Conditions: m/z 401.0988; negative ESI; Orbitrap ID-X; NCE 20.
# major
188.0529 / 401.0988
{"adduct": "[M-H]-", "candidate_formulas": "C11H20ClFN6O7 (-1.3 ppm), C20H22N2O3S2 (-2.8 ppm), C15H25F2O6PS (-4.2 ppm), C13H23ClN2O10 (+4.9 ppm); 106 CHNOPSFCl formulas within 5 ppm", "formula": "C20H22N2O3S2", "smiles": "COc1ccc(S(=O)(=O)NCCc2sc(-c3ccccc3)nc2C)cc1C"}
